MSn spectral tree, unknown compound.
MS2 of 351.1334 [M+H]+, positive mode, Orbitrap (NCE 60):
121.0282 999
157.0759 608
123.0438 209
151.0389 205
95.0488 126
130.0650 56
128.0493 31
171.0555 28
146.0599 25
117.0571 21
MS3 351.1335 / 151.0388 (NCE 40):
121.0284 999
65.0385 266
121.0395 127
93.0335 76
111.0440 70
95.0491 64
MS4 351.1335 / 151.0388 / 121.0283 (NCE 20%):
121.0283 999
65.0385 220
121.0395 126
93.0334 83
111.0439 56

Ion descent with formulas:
C20H19N2O4+, minus C12H12N2O gives C8H7O3+, minus CH2O gives C7H5O2+
- What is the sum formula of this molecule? C20H18N2O4
- Suggested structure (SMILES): CCOC(=O)COc1ccccc1C(=O)c1cnn(-c2ccccc2)c1
